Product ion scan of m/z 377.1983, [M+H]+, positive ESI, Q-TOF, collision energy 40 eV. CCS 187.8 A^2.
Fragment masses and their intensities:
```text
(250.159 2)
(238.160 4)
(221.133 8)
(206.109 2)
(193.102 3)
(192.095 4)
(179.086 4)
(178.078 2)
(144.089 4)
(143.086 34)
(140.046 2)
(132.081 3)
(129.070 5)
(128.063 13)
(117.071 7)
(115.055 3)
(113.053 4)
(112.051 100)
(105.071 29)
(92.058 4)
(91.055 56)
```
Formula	C22H24N4O2
Smiles	CC1C(c2ccccc2)c2ccccc2CCN1C(=O)Cn1ncn(C)c1=O
